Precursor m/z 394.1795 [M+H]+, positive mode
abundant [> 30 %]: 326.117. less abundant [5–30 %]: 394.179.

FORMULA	C19H27N3O4S
FRAGMENTS	326.117 C14H20N3O4S+
SMILES	CC12CN(C(=O)COC3CCCC3)CC1CN(S(=O)(=O)c1cccnc1)C2
INSTRUMENT	Orbitrap ID-X
COLLISION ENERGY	NCE 15
